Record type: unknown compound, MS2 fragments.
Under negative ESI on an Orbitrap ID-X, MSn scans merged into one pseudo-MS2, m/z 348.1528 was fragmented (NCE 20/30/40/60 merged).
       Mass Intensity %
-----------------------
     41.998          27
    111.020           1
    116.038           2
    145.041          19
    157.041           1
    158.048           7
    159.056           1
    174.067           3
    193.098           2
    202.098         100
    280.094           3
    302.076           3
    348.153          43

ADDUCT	[M-H]-
FRAGMENTS	202.098 C11H12N3O-, 145.041 C8H5N2O-, 41.998 CNO-
FORMULA	C18H21F2N3O2
RDBE	9
SMILES	CCN(Cc1nc2ccccc2c(=O)[nH]1)C(=O)C1CCC(F)(F)CC1
